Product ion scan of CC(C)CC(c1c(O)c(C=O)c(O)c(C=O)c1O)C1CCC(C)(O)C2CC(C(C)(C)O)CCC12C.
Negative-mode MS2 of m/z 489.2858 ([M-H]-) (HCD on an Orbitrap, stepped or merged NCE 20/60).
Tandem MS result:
207.0292 999 C10H7O5-
489.2837 193 C28H41O7-
205.0135 149 C10H5O5-
165.0190 71 C8H5O4-
445.2581 60 C26H37O6-
193.0135 48 C9H5O5-
487.2706 45
373.2732 36 C24H37O3-
